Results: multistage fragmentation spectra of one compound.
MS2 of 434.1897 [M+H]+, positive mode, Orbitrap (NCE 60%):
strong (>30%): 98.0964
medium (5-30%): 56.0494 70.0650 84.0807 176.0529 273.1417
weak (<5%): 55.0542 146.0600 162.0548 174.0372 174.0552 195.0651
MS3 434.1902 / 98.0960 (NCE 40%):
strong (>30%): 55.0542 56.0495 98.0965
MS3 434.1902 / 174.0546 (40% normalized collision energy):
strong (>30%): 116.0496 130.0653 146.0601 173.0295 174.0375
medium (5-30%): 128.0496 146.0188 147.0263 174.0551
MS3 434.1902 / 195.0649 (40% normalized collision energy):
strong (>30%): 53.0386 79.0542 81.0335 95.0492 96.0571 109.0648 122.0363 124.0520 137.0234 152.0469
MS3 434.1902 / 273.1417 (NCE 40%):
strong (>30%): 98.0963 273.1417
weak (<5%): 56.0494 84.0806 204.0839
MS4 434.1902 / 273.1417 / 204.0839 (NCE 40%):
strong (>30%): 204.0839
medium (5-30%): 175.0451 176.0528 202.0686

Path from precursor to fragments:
C25H28N3O2S+, minus C19H16N2O2S gives C6H12N+
C25H28N3O2S+, minus C15H20N2S gives C10H8NO2+
C25H28N3O2S+, minus C9H7NO2 gives C16H21N2S+, minus C4H7N gives C12H14NS+
Which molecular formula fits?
C25H27N3O2S
So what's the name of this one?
Brexpiprazole
Deduced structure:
O=c1ccc2ccc(OCCCCN3CCN(c4cccc5sccc45)CC3)cc2[nH]1
